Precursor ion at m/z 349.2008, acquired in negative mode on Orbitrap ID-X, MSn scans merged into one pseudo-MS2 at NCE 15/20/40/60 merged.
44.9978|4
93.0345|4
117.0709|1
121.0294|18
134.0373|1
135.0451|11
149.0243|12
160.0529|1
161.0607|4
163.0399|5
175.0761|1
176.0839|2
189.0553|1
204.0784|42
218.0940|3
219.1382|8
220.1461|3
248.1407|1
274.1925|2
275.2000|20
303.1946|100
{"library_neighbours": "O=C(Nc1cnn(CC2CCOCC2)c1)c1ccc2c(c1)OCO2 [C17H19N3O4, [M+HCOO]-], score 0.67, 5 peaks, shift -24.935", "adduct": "[M+HCOO]-", "candidate_formulas": "C12H25FN6O2 (+1.0 ppm), C14H29ClN4O (-1.3 ppm), C19H28O3 (-4.1 ppm); 7 CHNOPSFCl formulas within 5 ppm", "formula": "C19H28O3", "class": "Lipids and lipid-like molecules > Prenol lipids > Quinone and hydroquinone lipids", "name": "Flavoglaucin", "smiles": "CCCCCCCc1c(O)cc(CC=C(C)C)c(O)c1C=O"}
